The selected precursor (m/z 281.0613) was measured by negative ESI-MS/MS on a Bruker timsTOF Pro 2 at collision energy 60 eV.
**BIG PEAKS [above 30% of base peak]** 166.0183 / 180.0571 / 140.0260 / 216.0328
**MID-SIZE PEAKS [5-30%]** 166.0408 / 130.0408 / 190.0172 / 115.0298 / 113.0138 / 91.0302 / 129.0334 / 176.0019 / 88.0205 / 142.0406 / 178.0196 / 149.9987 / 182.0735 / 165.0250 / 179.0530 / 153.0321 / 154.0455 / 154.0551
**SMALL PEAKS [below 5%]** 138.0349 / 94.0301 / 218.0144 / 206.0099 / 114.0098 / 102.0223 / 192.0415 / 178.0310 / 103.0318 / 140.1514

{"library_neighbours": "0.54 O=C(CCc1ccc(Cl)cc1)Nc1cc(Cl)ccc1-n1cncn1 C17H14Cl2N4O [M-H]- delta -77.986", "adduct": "[M-H]-", "formula": "C12H12ClFN4O", "fragments": "216.0328 C11H7ClN3-, 190.0172 C9H5ClN3-, 180.0571 C11H6N3-, 166.0183 C7H5ClN3-, 130.0408 C7H4N3-", "smiles": "Cc1c(Cl)cnc(N2CC(F)CC2C(N)=O)c1C#N", "name": "(2S,4R)-1-(5-chloro-3-cyano-4-methylpyridin-2-yl)-4-fluoropyrrolidine-2-carboxamide"}
